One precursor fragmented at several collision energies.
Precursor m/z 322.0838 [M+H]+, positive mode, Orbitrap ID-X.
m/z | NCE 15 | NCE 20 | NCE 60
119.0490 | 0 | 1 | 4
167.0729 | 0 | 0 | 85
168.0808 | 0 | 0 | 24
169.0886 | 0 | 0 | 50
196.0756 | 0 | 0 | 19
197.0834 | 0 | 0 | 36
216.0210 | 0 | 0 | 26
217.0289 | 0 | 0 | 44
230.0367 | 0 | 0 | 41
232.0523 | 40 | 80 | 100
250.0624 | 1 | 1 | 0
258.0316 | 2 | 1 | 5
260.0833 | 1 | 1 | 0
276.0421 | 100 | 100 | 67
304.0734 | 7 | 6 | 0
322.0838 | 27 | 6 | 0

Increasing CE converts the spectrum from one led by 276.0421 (C14H11ClNO3+) to one led by 232.0523 (C13H11ClNO+).
- Fragment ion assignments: 276.0421 C14H11ClNO3+, 232.0523 C13H11ClNO+, 230.0367 C13H9ClNO+, 216.0210 C12H7ClNO+, 197.0834 C13H11NO+, 196.0756 C13H10NO+, 169.0886 C12H11N+, 168.0808 C12H10N+
- Which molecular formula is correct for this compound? C16H16ClNO4
- Any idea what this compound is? 4-Chloro-2-(4-(ethoxycarbonyl)-1,5-dimethyl-1H-pyrrol-2-yl)benzoic acid
- Top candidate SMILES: CCOC(=O)c1cc(-c2cc(Cl)ccc2C(=O)O)n(C)c1C
